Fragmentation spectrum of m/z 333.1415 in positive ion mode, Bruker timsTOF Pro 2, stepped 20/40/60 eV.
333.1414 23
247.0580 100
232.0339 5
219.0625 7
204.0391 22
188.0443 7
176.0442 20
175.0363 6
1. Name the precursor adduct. [M+H]+
2. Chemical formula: C18H18F2N2O2
3. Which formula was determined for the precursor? C18H19F2N2O2+
4. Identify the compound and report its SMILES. c1c(OC)ccc(-c2ccc(C(=O)N3CCC(N)C3)c(F)c2)c1F
5. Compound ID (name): 1-{2',3-difluoro-4'-methoxy-[1,1'-biphenyl]-4-carbonyl}pyrrolidin-3-amine
